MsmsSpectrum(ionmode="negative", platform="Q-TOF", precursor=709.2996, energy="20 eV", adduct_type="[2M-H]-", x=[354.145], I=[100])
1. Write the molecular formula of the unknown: C19H21N3O4
